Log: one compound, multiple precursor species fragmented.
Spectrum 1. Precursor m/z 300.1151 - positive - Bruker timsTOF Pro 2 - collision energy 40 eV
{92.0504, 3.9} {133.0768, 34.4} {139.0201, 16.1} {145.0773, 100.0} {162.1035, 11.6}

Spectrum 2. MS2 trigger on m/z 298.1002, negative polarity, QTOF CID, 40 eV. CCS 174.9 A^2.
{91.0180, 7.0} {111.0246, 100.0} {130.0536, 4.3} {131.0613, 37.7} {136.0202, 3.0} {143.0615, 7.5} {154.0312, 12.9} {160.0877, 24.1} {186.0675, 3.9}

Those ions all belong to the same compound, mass 299.1078 from 300.1151 as [M+H]+, 299.1075 from 298.1002 as [M-H]-.
What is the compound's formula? C16H14FN3O2
Key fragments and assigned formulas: from the [M-H]- precursor, 160.0877 C9H10N3-; 154.0312 C7H5FNO2-; 143.0615 C9H7N2-; 131.0613 C8H7N2-; 111.0246 C6H4FO-
SMILES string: O=C(NCCc1nc2ccccc2[nH]1)c1c(O)cccc1F
